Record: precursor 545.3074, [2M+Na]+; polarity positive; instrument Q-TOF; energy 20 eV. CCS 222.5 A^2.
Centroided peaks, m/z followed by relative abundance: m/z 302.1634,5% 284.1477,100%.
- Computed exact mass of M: 261.1590
- Identify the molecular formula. C13H19N5O
